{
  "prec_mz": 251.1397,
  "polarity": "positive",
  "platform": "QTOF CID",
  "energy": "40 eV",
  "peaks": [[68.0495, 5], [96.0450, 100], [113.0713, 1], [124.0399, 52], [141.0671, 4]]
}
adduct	[M+H-H2O]+
formula	C13H20N2O4
smiles	CCC(CC)(CNC(=O)c1oc(C)nc1C)C(=O)O
